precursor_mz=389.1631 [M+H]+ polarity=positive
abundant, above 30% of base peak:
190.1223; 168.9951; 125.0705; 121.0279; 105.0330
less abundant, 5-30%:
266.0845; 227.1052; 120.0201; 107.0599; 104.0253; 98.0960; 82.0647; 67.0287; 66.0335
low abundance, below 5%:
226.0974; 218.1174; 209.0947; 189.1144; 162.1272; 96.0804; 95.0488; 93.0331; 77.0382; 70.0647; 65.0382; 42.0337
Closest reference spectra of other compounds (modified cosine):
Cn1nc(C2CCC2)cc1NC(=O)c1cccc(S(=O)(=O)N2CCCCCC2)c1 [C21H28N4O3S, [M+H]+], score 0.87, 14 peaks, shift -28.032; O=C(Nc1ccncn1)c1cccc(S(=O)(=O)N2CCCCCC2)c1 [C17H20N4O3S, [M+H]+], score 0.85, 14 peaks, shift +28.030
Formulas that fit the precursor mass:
C16H30F2O4S2 (+1.2 ppm), C20H25N2O4P (+1.6 ppm), C19H24N4O3S (-2.8 ppm); 56 CHNOPSFCl formulas within 5 ppm
Predicted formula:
C19H24N4O3S
What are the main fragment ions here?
266.0845 C13H16NO3S+; 168.9951 C7H5O3S+; 107.0599 C6H7N2+; 105.0330 C7H5O+; 98.0960 C6H12N+
Characteristic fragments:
105.0330 = benzoyl; 77.0382 = phenyl
Q: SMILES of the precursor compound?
Cc1cc(C)nc(NC(=O)c2cccc(S(=O)(=O)N3CCCCCC3)c2)n1
Instrument:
Orbitrap ID-X
Energy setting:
NCE 60%
